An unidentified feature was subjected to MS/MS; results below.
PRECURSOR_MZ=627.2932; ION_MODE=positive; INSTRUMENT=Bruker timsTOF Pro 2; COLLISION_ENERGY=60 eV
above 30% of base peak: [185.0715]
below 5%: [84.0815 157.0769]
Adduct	[2M+H]+
Formula	C17H19N3O3
Name	2-methyl-1-[3-methyl-4-(1H-pyrazol-1-yl)benzoyl]pyrrolidine-2-carboxylic acid
Smiles	n1(-c2ccc(C(=O)N3CCCC3(C)C(=O)O)cc2C)cccn1
